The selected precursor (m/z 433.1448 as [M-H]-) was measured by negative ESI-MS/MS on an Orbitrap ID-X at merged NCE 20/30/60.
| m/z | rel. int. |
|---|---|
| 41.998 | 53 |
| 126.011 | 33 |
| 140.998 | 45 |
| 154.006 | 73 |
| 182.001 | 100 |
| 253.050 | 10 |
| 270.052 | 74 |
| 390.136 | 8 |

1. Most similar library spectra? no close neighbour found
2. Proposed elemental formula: C21H24ClFN4O3
3. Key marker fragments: 41.998 = cyanate
4. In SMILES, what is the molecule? CC1CN(Cc2ccc(F)cc2)CCN1C(=O)COc1ccc(Cl)cc1NC(N)=O
